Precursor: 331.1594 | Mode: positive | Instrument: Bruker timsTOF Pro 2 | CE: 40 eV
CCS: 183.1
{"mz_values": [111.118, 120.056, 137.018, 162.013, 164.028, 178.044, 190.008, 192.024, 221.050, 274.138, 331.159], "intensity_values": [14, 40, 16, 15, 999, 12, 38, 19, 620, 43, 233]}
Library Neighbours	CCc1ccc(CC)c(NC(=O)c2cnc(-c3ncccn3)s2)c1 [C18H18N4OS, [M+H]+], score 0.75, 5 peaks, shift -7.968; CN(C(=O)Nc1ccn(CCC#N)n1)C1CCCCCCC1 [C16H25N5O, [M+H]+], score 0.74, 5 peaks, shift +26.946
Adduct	[M+H]+
Formula	C17H22N4OS
Smiles	CCC1CCC(N(C)C(=O)c2cnc(-c3ncccn3)s2)CC1
Name	N-(4-ethylcyclohexyl)-N-methyl-2-(pyrimidin-2-yl)-1,3-thiazole-5-carboxamide
